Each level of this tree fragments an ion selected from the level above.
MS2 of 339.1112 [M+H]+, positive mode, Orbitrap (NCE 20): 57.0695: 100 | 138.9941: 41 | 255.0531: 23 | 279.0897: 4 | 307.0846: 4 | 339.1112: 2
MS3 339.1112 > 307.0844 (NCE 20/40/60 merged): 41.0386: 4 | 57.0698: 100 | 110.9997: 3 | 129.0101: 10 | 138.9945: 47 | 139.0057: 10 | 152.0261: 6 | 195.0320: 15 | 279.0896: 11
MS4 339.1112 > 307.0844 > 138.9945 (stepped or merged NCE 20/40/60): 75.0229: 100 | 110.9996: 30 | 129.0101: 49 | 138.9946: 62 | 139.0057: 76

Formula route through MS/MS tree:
C16H20ClN2O4+ -(CH4O)-> C15H16ClN2O3+ -(C8H12N2O2)-> C7H4ClO+
{"formula": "C16H19ClN2O4", "smiles": "COC(=O)C1=NN(C(=O)c2cccc(Cl)c2)C(O)(C(C)(C)C)C1"}
